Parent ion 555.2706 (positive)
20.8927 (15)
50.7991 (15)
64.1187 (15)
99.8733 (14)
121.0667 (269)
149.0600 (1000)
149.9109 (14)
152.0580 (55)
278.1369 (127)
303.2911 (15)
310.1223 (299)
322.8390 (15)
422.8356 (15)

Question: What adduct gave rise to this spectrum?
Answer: [2M+H]+
Question: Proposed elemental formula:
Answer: C15H19NO4
Question: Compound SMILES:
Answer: c1ccc(C(=O)N2CCC(C)(C(=O)O)C2)cc1OCC
Question: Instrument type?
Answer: Bruker timsTOF Pro 2
Question: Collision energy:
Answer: 60 eV
Question: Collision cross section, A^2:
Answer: 227.9
